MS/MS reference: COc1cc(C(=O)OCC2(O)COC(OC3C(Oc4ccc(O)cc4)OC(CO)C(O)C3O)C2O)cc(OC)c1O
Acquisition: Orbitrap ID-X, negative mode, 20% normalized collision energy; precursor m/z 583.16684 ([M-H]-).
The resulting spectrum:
intense: m/z 197.04500 [C9H9O5-]
moderate: m/z 137.02417 [C7H5O3-]
